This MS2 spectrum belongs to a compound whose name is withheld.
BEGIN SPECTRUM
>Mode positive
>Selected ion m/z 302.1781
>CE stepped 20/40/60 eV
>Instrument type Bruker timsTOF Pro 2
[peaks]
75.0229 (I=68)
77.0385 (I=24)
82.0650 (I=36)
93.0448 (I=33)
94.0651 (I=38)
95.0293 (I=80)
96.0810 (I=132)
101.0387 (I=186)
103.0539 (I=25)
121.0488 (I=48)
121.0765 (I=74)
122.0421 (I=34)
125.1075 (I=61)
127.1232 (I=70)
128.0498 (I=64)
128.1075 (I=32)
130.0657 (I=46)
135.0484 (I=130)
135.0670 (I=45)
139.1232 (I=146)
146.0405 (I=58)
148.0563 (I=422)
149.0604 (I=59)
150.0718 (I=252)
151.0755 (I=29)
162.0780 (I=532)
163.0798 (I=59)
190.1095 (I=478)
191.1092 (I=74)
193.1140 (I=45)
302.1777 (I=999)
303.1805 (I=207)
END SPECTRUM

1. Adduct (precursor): [M+H]+
2. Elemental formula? C16H20FN5
3. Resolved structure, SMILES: CN1CC2CN(Cc3cn(-c4ccc(F)cc4)nn3)CC2C1
